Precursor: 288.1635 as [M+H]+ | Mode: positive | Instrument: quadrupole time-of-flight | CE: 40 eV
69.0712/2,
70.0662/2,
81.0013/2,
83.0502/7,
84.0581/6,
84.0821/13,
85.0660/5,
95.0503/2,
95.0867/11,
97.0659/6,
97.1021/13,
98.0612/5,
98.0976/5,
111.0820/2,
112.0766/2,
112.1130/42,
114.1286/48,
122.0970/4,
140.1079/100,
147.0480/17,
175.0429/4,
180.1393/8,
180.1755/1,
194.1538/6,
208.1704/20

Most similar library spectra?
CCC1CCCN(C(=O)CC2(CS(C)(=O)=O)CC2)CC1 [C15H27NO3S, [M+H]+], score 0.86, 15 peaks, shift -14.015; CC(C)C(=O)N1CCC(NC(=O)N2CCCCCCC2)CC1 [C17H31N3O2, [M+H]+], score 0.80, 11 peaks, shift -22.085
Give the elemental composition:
C14H25NO3S
Elemental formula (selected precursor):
C14H26NO3S+
Which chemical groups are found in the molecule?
amide, sulfone, long alkyl chain
Best-matching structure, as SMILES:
CS(=O)(=O)CC1(CC(=O)N2CCCCCCC2)CC1
